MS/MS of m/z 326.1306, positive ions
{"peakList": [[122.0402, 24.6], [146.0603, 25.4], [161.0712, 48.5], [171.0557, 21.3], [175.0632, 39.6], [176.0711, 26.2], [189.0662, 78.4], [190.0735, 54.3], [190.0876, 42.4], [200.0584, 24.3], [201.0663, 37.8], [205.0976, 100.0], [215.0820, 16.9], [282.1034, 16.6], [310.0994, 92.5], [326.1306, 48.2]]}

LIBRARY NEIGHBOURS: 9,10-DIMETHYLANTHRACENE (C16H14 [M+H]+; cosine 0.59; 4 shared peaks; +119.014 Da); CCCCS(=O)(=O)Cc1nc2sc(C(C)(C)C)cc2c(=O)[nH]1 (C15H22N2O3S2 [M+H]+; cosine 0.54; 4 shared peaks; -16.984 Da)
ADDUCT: [M+H]+
CANDIDATE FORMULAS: C13H19F4N3S (-0.8 ppm), C18H16FN3O2 (+2.1 ppm), C13H17ClFN7 (+4.7 ppm), C18H19N3OS (-4.8 ppm), C12H18F3N3O4 (-5.0 ppm); 27 CHNOPSFCl formulas within 5 ppm
FORMULA: C18H16FN3O2
CLASS: Anisoles
SMILES: COc1cc2c(cc1OC)-c1[nH]nc(Nc3cccc(F)c3)c1C2
INSTRUMENT: Orbitrap ID-X
COLLISION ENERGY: 45% (normalized)
